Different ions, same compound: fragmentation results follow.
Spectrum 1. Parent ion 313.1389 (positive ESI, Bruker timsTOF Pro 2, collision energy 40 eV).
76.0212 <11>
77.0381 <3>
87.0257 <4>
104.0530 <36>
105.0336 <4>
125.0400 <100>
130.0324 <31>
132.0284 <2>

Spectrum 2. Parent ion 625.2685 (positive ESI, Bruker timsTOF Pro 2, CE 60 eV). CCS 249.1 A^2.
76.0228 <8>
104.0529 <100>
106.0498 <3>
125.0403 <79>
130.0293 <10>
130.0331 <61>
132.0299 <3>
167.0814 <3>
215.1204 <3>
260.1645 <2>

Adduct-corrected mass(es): 312.1316 from 313.1389 as [M+H]+, 312.1306 from 625.2685 as [2M+H]+.
formula	C15H21FN2O2S
fragments	from the [2M+H]+ precursor, 130.0293 C8H4NO+, 125.0403 C7H6FO+, 104.0529 C4H10NS+, 76.0228 C2H6NS+
smiles	CC(C)Oc1ccc(CNC(=O)N2CCSCC2)cc1F
